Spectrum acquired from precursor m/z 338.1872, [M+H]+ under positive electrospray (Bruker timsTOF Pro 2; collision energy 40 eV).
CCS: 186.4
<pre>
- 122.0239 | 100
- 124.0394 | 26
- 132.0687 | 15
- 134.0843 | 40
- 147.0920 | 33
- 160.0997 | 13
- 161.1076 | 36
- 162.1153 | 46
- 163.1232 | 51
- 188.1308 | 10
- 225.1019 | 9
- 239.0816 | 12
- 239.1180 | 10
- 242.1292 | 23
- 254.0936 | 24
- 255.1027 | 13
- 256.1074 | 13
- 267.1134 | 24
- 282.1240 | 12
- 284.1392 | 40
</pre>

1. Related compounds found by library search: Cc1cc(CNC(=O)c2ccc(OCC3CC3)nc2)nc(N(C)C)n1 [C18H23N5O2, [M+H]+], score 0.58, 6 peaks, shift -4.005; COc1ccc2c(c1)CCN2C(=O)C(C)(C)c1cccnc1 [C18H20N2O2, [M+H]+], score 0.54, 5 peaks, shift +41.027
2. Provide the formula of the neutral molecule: C20H23N3O2
3. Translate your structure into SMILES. CCN1CCN(C(=O)c2ccc(OCC3CC3)nc2)c2ccccc21
